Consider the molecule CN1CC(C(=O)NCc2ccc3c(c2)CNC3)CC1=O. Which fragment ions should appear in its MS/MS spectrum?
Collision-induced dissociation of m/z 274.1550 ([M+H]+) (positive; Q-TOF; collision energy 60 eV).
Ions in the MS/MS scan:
major	117.0578 [C8H7N+]
moderate	77.0385 [C6H5+]	79.0543	89.0391 [C7H5+]	90.0465 [C7H6+]	93.0579	105.0702 [C8H9+]	115.0548 [C9H7+]	130.0656 [C9H8N+]	131.0734 [C9H9N+]	132.0808 [C9H10N+]
minor	91.0546 [C7H7+]	92.0496	103.0551 [C8H7+]
Collision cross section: 156.8
